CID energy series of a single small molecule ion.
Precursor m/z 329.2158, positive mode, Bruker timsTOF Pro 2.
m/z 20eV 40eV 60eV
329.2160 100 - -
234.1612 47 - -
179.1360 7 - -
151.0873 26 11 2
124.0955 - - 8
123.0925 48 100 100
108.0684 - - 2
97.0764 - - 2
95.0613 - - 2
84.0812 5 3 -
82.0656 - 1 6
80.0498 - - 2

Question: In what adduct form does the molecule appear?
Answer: [M+H]+
Question: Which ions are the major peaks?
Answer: 234.1612 C13H20N3O+, 151.0873 C8H11N2O+
Question: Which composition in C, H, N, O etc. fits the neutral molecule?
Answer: C16H26F2N4O
Question: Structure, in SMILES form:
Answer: [nH]1nc(C)c(C(C)C(=O)N2CCC(N(C)CC(F)F)CC2)c1C
